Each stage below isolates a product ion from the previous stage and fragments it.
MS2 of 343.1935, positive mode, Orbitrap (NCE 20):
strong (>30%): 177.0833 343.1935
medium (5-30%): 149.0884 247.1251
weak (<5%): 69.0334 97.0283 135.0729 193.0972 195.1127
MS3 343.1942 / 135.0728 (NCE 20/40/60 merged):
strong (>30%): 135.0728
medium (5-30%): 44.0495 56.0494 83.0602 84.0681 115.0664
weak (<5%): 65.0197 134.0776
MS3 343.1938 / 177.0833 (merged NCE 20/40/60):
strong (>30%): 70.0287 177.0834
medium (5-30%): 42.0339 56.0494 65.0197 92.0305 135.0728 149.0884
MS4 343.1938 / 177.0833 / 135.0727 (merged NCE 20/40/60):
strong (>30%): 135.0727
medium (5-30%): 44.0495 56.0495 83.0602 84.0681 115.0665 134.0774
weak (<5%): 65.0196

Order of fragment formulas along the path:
C16H25F2N4O2+, minus C11H16N2O2 gives C5H9F2N2+
C16H25F2N4O2+, minus C9H14N2O gives C7H11F2N2O+, minus C2H2O gives C5H9F2N2+
ADDUCT: [M+H]+
FORMULA: C16H24F2N4O2
SMILES: N1(CC(F)F)CCN(C(=O)C2CCOC2c2ccnn2CC)CC1
